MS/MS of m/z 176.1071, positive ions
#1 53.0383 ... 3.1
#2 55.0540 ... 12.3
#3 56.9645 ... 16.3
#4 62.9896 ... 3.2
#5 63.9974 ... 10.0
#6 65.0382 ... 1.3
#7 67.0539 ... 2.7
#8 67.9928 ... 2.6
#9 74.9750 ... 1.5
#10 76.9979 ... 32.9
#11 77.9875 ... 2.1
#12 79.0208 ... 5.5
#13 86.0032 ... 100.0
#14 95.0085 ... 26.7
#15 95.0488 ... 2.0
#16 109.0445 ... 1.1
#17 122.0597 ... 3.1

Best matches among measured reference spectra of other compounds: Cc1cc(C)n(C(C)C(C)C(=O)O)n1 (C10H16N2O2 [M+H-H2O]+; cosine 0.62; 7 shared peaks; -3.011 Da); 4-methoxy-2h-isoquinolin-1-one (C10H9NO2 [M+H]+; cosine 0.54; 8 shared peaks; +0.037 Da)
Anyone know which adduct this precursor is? [M+H-H2O]+
Assigned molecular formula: C11H15NO2
MS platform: Orbitrap ID-X
CE: NCE 60%
